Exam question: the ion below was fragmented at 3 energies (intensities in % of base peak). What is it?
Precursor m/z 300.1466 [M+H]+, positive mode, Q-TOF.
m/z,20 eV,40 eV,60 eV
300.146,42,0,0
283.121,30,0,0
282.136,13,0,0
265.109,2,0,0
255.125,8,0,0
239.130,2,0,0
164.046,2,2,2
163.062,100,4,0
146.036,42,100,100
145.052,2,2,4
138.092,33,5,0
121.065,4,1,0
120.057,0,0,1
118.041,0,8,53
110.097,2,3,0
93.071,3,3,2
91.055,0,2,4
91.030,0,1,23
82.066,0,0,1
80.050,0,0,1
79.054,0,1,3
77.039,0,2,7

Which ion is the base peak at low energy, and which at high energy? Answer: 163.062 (C7H7N4O+) and 146.036 (C7H4N3O+), respectively.
Exercise: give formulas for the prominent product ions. 283.121 C15H15N4O2+; 282.136 C15H16N5O+; 163.062 C7H7N4O+; 146.036 C7H4N3O+; 138.092 C8H12NO+; 118.041 C6H4N3+; 91.030 C5H3N2+
Based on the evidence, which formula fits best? C15H17N5O2
What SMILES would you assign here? O=C1CCC(NC(=O)c2cn3cccnc3n2)C(C2CC2)N1
Identified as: N-[(2S,3R)-2-cyclopropyl-6-oxopiperidin-3-yl]imidazo[1,2-a]pyrimidine-2-carboxamide
